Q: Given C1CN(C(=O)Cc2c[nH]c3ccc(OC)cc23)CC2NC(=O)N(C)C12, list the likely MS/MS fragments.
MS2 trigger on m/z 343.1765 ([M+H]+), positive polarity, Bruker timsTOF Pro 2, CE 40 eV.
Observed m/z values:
82.0659|4 = C5H8N+
117.0580|3 = C8H7N+
125.0715|3 = C6H9N2O+
145.0534|10
156.1145|20 = C7H14N3O+
160.0767|100 = C10H10NO+
188.0715|12 = C11H10NO2+
